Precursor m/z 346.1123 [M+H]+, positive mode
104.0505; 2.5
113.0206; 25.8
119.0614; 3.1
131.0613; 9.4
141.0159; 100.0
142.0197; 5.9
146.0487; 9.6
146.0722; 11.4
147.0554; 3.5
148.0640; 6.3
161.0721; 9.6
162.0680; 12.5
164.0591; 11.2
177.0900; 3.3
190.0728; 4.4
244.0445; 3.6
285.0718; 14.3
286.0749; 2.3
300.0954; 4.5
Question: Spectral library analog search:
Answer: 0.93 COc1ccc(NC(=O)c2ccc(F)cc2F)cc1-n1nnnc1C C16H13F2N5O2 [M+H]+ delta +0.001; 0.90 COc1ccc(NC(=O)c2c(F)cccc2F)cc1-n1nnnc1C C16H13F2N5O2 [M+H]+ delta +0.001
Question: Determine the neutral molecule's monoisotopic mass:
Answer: 345.1037
Question: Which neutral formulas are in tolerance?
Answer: C16H13F2N5O2 (+3.7 ppm), C21H16ClN3 (+5.1 ppm), C13H19F4NO3S (+8.2 ppm); 71 CHNOPSFCl formulas within 10 ppm
Question: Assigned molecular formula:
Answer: C16H13F2N5O2
Question: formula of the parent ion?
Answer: C16H14F2N5O2+
Question: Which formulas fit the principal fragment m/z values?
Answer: 190.0728 C8H8N5O+, 141.0159 C7H3F2O+, 113.0206 C6H3F2+
Question: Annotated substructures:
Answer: amide; methoxy; benzene ring; aryl fluoride
Question: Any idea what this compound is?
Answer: 3,5-difluoro-N-[4-methoxy-3-(5-methyl-1H-1,2,3,4-tetrazol-1-yl)phenyl]benzamide
Question: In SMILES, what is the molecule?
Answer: c1cc(NC(=O)c2cc(F)cc(F)c2)cc(-n2nnnc2C)c1OC
Question: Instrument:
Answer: Bruker timsTOF Pro 2
Question: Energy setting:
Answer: 40 eV
